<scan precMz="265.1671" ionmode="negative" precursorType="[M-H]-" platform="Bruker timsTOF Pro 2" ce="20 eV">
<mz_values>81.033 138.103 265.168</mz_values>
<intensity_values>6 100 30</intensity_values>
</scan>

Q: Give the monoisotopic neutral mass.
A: 266.1743
Q: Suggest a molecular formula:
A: C13H22N4O2
Q: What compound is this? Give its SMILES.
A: c1c(NC(=O)NC2CCOCC2)cnn1CC(C)C
